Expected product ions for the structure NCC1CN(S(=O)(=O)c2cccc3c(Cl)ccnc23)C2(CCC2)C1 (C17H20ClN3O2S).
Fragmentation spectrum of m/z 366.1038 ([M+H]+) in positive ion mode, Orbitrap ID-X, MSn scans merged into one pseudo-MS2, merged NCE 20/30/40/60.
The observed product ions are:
- tall (above 30% of base peak): 180.0210 / 79.0540 [C6H7+] / 122.0963 [C8H12N+] / 366.1033 [C17H21ClN3O2S+] / 162.0104 [C9H5ClN+] / 242.9990 [C9H8ClN2O2S+] / 254.9990 [C10H8ClN2O2S+] / 123.1041 [C8H13N+] / 107.0854 [C8H11+] / 127.0415 [C9H5N+] / 243.9830 / 225.9725 [C9H5ClNO2S+] / 124.1120 [C8H14N+] / 94.0650 [C6H8N+]
- medium (5-30%): 81.0697 [C6H9+] / 99.0228 / 91.0541 [C7H7+] / 107.0729 [C7H9N+] / 95.0728 [C6H9N+] / 93.0572 [C6H7N+]
